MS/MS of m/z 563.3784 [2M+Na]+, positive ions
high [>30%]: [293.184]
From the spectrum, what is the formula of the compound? C14H26N2O3
MS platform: Bruker timsTOF Pro 2
Collision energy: 60 eV
Collision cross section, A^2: 238.1
